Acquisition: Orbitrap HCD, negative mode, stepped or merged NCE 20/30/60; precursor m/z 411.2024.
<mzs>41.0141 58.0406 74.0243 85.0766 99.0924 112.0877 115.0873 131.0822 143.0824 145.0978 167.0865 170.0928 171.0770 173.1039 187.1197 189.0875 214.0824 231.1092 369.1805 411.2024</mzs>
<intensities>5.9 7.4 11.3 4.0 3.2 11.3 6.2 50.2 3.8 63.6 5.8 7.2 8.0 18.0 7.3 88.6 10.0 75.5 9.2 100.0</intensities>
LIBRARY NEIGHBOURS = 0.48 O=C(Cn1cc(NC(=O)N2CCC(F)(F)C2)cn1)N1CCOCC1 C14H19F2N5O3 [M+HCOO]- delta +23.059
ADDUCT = [M-H]-
NEUTRAL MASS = 412.2111
FORMULA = C22H28N4O4
FRAGMENTS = 231.1092 C8H15N4O4-, 173.1039 C6H13N4O2-, 145.0978 C6H13N2O2-
CLASS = Benzenoids > Benzene and substituted derivatives > Diphenylmethanes
SMILES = NC(N)=NCCCC(NC(=O)COCC(c1ccccc1)c1ccccc1)C(=O)O
